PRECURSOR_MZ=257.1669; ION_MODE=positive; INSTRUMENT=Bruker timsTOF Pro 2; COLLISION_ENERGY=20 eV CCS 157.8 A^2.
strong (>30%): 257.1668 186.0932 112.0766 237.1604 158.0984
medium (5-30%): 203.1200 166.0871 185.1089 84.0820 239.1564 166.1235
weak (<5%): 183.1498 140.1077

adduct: [M+H]+
formula: C13H21FN2O2
smiles: O=C(NCC1CC1)C1CCCN(C(=O)CCF)C1
